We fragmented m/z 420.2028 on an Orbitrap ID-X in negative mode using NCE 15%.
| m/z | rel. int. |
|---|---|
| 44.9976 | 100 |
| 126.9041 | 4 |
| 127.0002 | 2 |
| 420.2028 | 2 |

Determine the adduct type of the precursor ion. [M+HCOO]-. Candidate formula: C22H25N5O. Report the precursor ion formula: C23H26N5O3-. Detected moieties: amide, nitrile, benzene ring, indole, piperidine, imidazole. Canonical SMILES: Cc1cncn1C1CCN(C(=O)c2cn(CCCC#N)c3ccccc23)CC1.
